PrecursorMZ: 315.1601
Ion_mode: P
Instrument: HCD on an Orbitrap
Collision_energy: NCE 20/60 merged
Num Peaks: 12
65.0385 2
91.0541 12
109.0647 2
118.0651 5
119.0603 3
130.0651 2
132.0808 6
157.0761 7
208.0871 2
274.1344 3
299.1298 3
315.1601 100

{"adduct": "[M+H]+", "candidate_formulas": "C13H28Cl2N2O2 (+0.1 ppm), C12H19F5N4 (-0.5 ppm), C20H18N4 (-1.0 ppm); 19 CHNOPSFCl formulas within 5 ppm", "formula": "C20H18N4", "fragments": "91.0541 C7H7+", "rdbe": "14", "smiles": "Cc1ccc(-c2nnc(C)c3nn(-c4ccc(C)cc4)cc23)cc1"}
